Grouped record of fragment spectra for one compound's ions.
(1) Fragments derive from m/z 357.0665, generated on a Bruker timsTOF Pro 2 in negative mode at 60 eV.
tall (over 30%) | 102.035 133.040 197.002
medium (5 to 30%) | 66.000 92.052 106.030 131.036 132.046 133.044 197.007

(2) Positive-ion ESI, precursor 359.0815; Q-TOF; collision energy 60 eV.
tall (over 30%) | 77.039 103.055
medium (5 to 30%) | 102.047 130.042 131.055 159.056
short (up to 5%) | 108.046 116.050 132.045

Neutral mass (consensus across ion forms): 358.0738 from 357.0665 as [M-H]-; 358.0742 from 359.0815 as [M+H]+
Formula: C16H14N4O4S
Fragments: from the [M+H]+ precursor, 159.056 C9H7N2O+, 77.039 C6H5+
Smiles: NS(=O)(=O)c1ccc(NC(=O)Cc2n[nH]c(=O)c3ccccc23)cc1
